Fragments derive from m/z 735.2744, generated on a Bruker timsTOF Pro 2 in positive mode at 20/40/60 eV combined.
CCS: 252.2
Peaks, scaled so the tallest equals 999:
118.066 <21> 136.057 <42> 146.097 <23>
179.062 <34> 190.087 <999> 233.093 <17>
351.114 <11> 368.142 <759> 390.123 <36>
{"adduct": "[2M+H]+", "formula": "C20H18FN3O3", "smiles": "CC(NC(=O)c1cc2cc(F)ccc2[nH]1)c1cccc(N2CCOC2=O)c1"}
